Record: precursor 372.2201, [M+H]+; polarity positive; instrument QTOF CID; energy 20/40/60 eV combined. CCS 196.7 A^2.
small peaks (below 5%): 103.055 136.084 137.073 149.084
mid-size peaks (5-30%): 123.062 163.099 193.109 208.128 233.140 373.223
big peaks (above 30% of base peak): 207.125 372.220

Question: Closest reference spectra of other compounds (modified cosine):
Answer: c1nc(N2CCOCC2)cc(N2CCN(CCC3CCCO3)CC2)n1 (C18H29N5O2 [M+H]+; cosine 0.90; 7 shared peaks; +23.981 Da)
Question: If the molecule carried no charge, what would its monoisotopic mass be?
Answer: 371.2121
Question: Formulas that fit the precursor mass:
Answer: C20H26FN5O (+1.8 ppm), C12H33N7O2S2 (-2.4 ppm), C14H28F3N5O3 (-4.3 ppm), C18H36Cl2FNO (-8.0 ppm); 40 CHNOPSFCl formulas within 10 ppm
Question: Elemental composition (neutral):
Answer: C20H26FN5O
Question: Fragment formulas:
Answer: 233.140 C12H17N4O+; 207.125 C10H15N4O+; 193.109 C9H13N4O+; 123.062 C8H8F+
Question: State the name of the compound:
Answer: 4-(6-{4-[2-(2-fluorophenyl)ethyl]piperazin-1-yl}pyrimidin-4-yl)morpholine
Question: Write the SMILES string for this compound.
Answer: Fc1ccccc1CCN1CCN(c2cc(N3CCOCC3)ncn2)CC1
